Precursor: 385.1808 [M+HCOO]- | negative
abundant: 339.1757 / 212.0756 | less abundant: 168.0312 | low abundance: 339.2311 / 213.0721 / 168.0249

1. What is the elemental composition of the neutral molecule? C17H28N2O3S
2. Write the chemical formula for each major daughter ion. 339.1757 C17H27N2O3S-, 212.0756 C10H14NO2S-
3. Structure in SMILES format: CC(C(=O)NC(C)C(C)(C)C)c1ccc(S(=O)(=O)N(C)C)cc1
4. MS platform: Bruker timsTOF Pro 2
5. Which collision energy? 20 eV
6. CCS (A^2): 191.4
